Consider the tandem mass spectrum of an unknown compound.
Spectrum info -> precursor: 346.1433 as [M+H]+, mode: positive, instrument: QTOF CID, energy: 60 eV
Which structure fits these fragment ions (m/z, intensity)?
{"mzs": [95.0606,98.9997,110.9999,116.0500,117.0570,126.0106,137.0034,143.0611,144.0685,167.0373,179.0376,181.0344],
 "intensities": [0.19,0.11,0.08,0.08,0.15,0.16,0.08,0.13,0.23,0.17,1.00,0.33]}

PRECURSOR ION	C17H21ClN5O+
FRAGMENTS	179.0376 C9H8ClN2+; 167.0373 C8H8ClN2+; 144.0685 C9H8N2+; 143.0611 C9H7N2+; 117.0570 C8H7N+; 116.0500 C8H6N+; 95.0606 C5H7N2+
FORMULA	C17H20ClN5O
SMILES	Cn1nccc1C1OCCC1NCc1nc2ccc(Cl)cc2n1C
